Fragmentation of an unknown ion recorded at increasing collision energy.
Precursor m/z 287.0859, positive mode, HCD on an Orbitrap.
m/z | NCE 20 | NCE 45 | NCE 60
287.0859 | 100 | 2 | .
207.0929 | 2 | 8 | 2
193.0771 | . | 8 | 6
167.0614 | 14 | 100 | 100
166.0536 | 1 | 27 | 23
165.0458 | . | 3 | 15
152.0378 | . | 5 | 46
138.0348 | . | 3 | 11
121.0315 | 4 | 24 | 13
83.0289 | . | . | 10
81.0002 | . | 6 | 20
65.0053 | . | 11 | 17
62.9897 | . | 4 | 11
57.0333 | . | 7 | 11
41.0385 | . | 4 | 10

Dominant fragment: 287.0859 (C12H16FN2O3S+) at low energy, 167.0614 (C8H8FN2O+) at high energy.
Adduct: [M+H]+
Fragments: 167.0614 C8H8FN2O+; 165.0458 C8H6FN2O+; 138.0348 C7H5FNO+; 121.0315 C4H9O2S+; 81.0002 CH5O2S+; 65.0053 CH5OS+; 62.9897 CH3OS+
Formula: C12H15FN2O3S
Smiles: CC(CS(C)(=O)=O)N(C)c1nc2c(F)cccc2o1
Name: 4-fluoro-N-(1-methanesulfonylpropan-2-yl)-N-methyl-1,3-benzoxazol-2-amine
